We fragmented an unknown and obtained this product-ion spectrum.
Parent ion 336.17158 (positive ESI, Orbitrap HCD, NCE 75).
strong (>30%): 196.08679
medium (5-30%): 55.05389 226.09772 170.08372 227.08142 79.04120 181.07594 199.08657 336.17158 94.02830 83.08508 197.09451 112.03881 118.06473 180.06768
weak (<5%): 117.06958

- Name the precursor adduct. [M+H]+
- Formula: C20H21N3O2
- Translate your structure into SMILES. Cc1c(NC(=O)C2CCCCC2)cccc1-c1nc2ncccc2o1
- Assigned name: N-(2-methyl-3-[1,3]oxazolo[4,5-b]pyridin-2-ylphenyl)cyclohexanecarboxamide
